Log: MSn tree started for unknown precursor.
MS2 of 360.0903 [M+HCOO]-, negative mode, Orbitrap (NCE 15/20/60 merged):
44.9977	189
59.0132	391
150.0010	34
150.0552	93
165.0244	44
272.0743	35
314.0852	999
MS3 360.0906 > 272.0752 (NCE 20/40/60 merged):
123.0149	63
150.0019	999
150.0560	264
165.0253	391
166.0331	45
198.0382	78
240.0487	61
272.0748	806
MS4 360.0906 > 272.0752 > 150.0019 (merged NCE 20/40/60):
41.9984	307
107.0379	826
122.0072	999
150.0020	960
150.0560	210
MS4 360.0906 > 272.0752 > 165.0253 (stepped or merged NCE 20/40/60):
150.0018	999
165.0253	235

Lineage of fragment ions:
C18H18NO5S- -(C3H4O3)-> C15H14NO2S- -(C8H10O)-> C7H4NOS-
C18H18NO5S- -(C3H4O3)-> C15H14NO2S- -(C7H7O)-> C8H7NOS-
Which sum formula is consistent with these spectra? C17H17NO3S. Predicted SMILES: CC(=O)Nc1ccc(Sc2ccccc2COC(C)=O)cc1.
